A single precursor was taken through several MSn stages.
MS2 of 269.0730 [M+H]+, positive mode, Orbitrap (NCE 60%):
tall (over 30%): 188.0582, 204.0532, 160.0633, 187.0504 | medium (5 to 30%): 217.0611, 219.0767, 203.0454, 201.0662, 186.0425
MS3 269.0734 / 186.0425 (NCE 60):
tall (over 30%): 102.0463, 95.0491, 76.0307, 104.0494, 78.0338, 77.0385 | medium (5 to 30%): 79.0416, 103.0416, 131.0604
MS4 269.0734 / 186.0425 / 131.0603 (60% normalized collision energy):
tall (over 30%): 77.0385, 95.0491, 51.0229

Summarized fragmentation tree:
C12H11F2N2O3+, minus C2H5F2O gives C10H6N2O2+
- what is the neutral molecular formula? C12H10F2N2O3
- Translate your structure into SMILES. COc1cc(-c2ccc(=O)[nH]n2)ccc1OC(F)F
- State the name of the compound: zardaverine
